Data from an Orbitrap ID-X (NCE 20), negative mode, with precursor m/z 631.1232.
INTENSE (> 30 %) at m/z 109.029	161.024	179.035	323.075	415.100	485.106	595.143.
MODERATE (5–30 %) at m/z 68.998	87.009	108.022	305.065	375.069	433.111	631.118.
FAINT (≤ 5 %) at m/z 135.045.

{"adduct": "[M+Cl]-", "formula": "C30H28O13", "smiles": "O=C1C=CC(O)(C=CC(=O)OCC2OC(Oc3ccc(O)cc3)C(O)C(OC(=O)C=CC3(O)C=CC(=O)C=C3)C2O)C=C1"}
